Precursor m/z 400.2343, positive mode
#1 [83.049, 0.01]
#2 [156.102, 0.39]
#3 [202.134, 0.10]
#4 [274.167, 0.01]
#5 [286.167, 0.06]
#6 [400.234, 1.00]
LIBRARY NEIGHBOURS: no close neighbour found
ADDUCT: [M+H]+
FORMULA: C21H29N5O3
SMILES: c1(CN2CCC3(CC2)OCCO3)nc(-c2ccc(N3CCCC(C)C3)nc2)no1
NAME: 8-({3-[6-(3-methylpiperidin-1-yl)pyridin-3-yl]-1,2,4-oxadiazol-5-yl}methyl)-1,4-dioxa-8-azaspiro[4.5]decane
INSTRUMENT: Orbitrap ID-X
COLLISION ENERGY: NCE 20%
